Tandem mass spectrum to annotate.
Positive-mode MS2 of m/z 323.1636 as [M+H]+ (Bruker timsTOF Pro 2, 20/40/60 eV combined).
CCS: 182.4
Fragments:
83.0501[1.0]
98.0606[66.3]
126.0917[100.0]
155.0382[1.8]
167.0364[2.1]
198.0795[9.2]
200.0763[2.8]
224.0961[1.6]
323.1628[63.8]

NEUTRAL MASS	322.1560
PRECURSOR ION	C16H24ClN4O+
FRAGMENTS	198.0795 C9H13ClN3+; 126.0917 C7H12NO+; 98.0606 C5H8NO+
FORMULA	C16H23ClN4O
RDBE	7
GROUPS	amide; tertiary amine; aniline nitrogen; pyridine; piperazine; aryl chloride
SMILES	O=C(NCCN1CCN(c2ccncc2Cl)CC1)C1CCC1
